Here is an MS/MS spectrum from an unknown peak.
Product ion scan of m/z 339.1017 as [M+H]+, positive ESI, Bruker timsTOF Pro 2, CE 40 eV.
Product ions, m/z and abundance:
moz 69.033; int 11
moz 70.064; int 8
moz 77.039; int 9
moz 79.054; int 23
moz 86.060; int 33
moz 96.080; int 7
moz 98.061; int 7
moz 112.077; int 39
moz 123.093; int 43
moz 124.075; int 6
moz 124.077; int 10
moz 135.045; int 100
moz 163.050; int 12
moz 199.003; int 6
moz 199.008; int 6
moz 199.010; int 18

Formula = C15H18N2O5S
Name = 2-methyl-4-{[3-(2-oxopyrrolidin-1-yl)azetidin-1-yl]sulfonyl}benzoic acid
Smiles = c1(C(=O)O)ccc(S(=O)(=O)N2CC(N3CCCC3=O)C2)cc1C
